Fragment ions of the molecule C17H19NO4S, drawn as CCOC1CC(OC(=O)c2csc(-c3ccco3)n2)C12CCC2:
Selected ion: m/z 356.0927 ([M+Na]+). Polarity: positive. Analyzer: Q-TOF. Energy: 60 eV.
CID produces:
65.043(4) | 67.056(11) | 69.071(3) | 77.039(100) | 81.068(8) |
81.072(3) | 87.008(4) | 91.054(63) | 93.069(40) | 95.086(3) |
100.019(4) | 129.069(6) | 146.078(3) | 172.062(6)
Collision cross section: 175.5
